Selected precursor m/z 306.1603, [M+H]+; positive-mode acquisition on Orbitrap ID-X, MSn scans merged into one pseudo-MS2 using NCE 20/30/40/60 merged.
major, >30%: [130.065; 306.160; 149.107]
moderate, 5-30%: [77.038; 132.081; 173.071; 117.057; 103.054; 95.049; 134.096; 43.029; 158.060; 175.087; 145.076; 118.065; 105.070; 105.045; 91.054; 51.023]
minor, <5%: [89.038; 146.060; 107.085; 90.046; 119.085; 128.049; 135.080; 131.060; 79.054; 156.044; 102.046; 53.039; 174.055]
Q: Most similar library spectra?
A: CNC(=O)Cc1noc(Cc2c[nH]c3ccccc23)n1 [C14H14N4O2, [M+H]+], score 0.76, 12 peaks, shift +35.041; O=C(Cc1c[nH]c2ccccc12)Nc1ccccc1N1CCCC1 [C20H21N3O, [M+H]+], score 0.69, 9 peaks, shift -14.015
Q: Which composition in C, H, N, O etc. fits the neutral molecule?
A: C19H19N3O
Q: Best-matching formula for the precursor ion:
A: C19H20N3O+
Q: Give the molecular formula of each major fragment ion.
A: 149.107 C9H13N2+; 130.065 C9H8N+; 77.038 C6H5+
Q: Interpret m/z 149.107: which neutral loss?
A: C10H7NO
Q: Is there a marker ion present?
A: 130.065 = indolylmethyl (quinolinium); 77.038 = phenyl
Q: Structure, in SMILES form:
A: c1(C)ccc(C=NNC(=O)Cc2c[nH]c3ccccc23)c(C)c1
